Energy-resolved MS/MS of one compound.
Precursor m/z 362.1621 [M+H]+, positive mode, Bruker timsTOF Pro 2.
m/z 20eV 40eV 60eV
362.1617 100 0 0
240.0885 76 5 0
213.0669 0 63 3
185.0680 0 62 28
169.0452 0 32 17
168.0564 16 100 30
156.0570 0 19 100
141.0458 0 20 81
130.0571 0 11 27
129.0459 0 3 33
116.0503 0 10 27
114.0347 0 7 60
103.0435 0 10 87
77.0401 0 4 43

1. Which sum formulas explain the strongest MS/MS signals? 240.0885 C12H10N5O+, 77.0401 C6H5+
2. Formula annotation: C20H19N5O2
3. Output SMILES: Cc1cccc(C)c1OCCn1cnc2c(nnn2-c2ccccc2)c1=O
